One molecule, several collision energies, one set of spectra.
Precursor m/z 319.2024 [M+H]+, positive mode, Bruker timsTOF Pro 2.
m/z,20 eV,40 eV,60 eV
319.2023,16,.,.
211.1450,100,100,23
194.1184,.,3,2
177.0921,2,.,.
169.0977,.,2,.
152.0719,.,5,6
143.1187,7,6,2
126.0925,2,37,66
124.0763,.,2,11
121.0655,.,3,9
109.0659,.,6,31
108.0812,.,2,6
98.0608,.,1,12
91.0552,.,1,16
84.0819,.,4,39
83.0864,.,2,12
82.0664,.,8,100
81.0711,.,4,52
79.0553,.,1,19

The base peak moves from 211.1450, C11H19N2O2+, at the lowest energy to 82.0664, C5H8N+, at the highest.
Which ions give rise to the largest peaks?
211.1450 C11H19N2O2+; 126.0925 C7H12NO+; 124.0763 C7H10NO+; 109.0659 C7H9O+; 98.0608 C5H8NO+; 91.0552 C7H7+; 84.0819 C5H10N+; 83.0864 C6H11+
Q: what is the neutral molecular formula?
C18H26N2O3
Identify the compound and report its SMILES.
Cc1cccc(OCCCC(=O)N2CCC(CC(N)=O)CC2)c1
